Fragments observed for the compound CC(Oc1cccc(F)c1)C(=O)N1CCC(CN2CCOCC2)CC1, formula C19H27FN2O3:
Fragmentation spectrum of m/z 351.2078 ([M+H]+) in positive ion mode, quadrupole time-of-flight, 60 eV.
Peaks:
over 30% | 98.0969 [C6H12N+]	100.0762 [C5H10NO+]	95.0295 [C6H4F+]	109.0453 [C7H6F+]	139.0562 [C8H8FO+]	111.0611 [C7H8F+]
5 to 30% | 96.0812 [C6H10N+]	91.0547 [C7H7+]
Collision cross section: 177.9
